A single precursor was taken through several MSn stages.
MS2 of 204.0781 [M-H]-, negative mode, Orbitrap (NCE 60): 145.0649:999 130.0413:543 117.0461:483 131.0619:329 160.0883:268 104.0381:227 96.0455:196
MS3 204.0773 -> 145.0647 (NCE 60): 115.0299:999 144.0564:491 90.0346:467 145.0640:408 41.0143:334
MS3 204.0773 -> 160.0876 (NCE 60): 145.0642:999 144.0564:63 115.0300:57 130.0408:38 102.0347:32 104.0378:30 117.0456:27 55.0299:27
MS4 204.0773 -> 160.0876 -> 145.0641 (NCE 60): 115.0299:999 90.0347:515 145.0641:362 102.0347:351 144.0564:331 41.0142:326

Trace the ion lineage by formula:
C10H10N3O2- -(C2H3O2)-> C8H7N3-
C10H10N3O2- -(CO2)-> C9H10N3- -(CH3)-> C8H7N3-
1. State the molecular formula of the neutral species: C10H11N3O2
2. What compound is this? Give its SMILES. Cc1cc(C(=O)O)c2c(C)nn(C)c2n1
